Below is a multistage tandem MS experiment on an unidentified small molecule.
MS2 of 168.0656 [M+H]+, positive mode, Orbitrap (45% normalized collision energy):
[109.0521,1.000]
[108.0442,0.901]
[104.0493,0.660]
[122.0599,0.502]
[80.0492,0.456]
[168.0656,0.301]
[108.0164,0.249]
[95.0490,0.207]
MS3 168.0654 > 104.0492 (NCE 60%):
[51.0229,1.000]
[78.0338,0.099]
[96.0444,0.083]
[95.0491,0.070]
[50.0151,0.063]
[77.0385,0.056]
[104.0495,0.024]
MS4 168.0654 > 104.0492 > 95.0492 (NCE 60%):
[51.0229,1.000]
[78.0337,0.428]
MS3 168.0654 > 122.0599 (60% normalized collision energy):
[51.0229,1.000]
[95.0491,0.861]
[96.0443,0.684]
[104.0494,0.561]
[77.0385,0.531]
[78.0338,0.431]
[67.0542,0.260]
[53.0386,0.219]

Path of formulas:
C8H10NO3+ -(CH4O3)-> C7H6N+
C8H10NO3+ -(CH2O2)-> C7H8NO+
{"formula": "C8H9NO3", "smiles": "O=C(O)CCc1ccc(=O)[nH]c1"}
